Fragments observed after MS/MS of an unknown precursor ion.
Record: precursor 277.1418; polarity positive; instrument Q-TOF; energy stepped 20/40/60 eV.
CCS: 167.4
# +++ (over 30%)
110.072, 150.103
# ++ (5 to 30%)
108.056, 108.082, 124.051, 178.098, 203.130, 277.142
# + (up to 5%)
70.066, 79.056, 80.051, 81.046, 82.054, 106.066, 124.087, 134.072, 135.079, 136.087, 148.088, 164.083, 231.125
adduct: [M+H]+
neutral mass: 276.1335
fragments: 178.098 C9H12N3O+; 150.103 C8H12N3+; 148.088 C8H10N3+; 124.051 C5H6N3O+; 110.072 C5H8N3+; 108.056 C5H6N3+; 81.046 C4H5N2+; 70.066 C4H8N+
formula: C12H16N6O2
groups: lactam, alcohol, pyrazole
smiles: Cn1ccc(N2CCCC(n3cc(CO)nn3)C2=O)n1
